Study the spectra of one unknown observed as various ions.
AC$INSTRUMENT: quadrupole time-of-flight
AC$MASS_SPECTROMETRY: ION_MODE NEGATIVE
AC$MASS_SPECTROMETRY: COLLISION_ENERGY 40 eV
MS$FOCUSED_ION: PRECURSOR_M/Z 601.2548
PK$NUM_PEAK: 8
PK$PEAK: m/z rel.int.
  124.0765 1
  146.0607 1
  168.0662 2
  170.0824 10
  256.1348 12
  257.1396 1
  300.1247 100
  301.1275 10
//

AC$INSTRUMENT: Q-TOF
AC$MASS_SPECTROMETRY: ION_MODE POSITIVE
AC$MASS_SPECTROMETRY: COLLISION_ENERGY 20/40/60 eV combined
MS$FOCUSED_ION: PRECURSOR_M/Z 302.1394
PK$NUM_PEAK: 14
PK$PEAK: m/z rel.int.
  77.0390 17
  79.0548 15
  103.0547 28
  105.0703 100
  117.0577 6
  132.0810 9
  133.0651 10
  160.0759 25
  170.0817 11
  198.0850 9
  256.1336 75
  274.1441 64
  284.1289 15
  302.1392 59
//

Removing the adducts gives 301.1310 from 601.2548 as [2M-H]-, 301.1321 from 302.1394 as [M+H]+.
Formula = C17H19NO4
Fragments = from the [2M-H]- precursor, 300.1247 C17H18NO4-, 256.1348 C16H18NO2-, 170.0824 C8H12NO3-
Name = (3aS,7aS)-2-{bicyclo[4.2.0]octa-1,3,5-triene-7-carbonyl}-octahydropyrano[3,4-c]pyrrole-7a-carboxylic acid
Smiles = O=C(C1Cc2ccccc21)N1CC2COCCC2(C(=O)O)C1
